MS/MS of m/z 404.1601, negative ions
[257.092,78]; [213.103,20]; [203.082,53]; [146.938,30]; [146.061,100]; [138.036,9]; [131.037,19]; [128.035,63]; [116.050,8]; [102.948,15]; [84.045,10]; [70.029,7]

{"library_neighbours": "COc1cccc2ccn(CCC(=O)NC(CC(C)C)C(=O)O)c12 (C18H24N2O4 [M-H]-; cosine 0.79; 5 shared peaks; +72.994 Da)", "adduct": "[M-H]-", "neutral_mass": "405.1689", "formula": "C23H23N3O4", "class": "Organic acids and derivatives > Carboxylic acids and derivatives", "smiles": "c1ccc2[nH]cc(CC(NC(=O)CCn3ccc4cc(OC)ccc43)C(=O)O)c2c1", "instrument": "Orbitrap ID-X", "collision_energy": "30% (normalized)"}
